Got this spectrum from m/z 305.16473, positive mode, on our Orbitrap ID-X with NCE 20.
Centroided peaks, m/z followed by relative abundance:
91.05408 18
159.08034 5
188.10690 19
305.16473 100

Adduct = [M+H]+
Formula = C20H20N2O
Smiles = N#CC1OC2(CCN(Cc3ccccc3)CC2)c2ccccc21
